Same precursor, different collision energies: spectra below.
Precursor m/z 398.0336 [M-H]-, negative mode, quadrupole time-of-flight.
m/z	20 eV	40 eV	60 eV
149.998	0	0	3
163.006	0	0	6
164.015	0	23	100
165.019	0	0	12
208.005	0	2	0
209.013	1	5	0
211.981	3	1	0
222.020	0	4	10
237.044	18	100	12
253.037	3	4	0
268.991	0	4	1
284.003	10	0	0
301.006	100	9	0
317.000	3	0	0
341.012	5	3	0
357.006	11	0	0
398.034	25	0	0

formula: C14H14ClN5O5S
smiles: CCOC(=O)c1c(Cl)c2ncc(S(=O)(=O)Nc3nonc3C)cc2n1C
